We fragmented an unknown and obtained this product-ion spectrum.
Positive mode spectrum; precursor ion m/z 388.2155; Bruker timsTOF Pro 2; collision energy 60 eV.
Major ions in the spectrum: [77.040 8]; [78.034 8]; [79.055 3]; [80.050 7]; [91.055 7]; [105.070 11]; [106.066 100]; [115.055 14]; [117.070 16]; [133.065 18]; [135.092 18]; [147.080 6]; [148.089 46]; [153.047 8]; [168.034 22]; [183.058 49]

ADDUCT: [M+H]+
FORMULA: C22H30ClN3O
SMILES: COc1c(C)cc(C(C)NC2CCN(CCc3ccncc3)CC2)cc1Cl
NAME: N-[1-(3-chloro-4-methoxy-5-methylphenyl)ethyl]-1-[2-(pyridin-4-yl)ethyl]piperidin-4-amine
